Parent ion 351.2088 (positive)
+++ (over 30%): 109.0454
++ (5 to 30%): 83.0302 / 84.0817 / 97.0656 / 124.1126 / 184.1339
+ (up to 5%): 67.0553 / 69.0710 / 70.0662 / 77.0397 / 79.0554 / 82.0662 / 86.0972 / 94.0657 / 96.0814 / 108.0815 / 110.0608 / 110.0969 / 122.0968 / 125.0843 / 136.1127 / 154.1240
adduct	[M+H]+
formula	C19H27FN2O3
diagnostic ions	109.0454 = fluorobenzyl
groups	amide; tertiary amine; benzene ring; morpholine; aryl fluoride
smiles	CC1CN(CC(=O)N(C)Cc2ccc(F)cc2)CC2(CCOCC2)O1
instrument	Bruker timsTOF Pro 2
collision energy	60 eV
ccs	187.6
